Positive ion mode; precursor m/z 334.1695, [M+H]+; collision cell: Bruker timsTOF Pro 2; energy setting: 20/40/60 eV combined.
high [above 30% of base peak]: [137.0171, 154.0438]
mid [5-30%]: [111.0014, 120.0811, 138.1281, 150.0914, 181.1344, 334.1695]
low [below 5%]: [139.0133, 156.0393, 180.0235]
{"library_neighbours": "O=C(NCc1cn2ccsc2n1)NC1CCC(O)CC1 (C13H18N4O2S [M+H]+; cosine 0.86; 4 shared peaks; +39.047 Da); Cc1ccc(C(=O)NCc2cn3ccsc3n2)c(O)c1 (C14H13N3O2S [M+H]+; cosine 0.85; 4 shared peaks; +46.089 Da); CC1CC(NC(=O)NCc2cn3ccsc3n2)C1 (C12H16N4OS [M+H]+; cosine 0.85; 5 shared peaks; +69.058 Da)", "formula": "C16H23N5OS", "smiles": "CN1C2CCCC1CC(NC(=O)NCc1cn3ccsc3n1)C2"}
